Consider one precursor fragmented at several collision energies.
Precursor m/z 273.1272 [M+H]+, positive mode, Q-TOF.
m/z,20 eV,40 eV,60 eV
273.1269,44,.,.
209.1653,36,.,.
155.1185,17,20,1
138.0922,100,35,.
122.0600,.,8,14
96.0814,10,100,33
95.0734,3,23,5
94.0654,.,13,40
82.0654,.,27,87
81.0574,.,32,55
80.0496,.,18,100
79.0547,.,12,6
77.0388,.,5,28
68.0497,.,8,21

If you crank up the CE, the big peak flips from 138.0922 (C8H12NO+) to 80.0496 (C5H6N+).
FRAGMENTS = 155.1185 C8H15N2O+; 138.0922 C8H12NO+; 122.0600 C7H8NO+; 96.0814 C6H10N+; 95.0734 C6H9N+; 94.0654 C6H8N+; 82.0654 C5H8N+; 81.0574 C5H7N+
FORMULA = C12H20N2O3S
SMILES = Cc1noc(C)c1CC(C)NS(=O)(=O)C1CCC1
NAME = N-[1-(3,5-dimethyl-1,2-oxazol-4-yl)propan-2-yl]cyclobutanesulfonamide
